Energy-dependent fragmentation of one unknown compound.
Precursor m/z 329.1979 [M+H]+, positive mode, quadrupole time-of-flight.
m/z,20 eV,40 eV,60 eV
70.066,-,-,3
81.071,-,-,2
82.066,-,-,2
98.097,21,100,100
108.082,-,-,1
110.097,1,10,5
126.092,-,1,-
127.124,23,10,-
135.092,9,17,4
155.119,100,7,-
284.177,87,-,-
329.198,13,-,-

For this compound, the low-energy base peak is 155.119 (C8H15N2O+) and the high-energy base peak is 98.097 (C6H12N+).
Annotate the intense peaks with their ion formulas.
284.177 C17H22N3O+; 155.119 C8H15N2O+; 135.092 C8H11N2+; 127.124 C7H15N2+; 110.097 C7H12N+; 98.097 C6H12N+
Candidate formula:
C18H24N4O2
Predicted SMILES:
Cc1ccccc1Cc1nnc(CN2CCCCC2(C)C(N)=O)o1
